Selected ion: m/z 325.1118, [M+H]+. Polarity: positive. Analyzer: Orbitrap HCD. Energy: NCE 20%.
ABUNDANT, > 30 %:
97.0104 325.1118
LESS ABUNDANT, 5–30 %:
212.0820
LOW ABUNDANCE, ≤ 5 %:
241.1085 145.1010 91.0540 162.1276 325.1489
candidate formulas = C17H16N4OS (+0.1 ppm), C16H20O5S (+4.3 ppm), C14H22F2O2S2 (+4.9 ppm); 32 CHNOPSFCl formulas within 5 ppm
formula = C17H16N4OS
groups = urea, pyridine, thiophene
smiles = O=C(NCc1cccs1)NCc1cccnc1-c1cccnc1
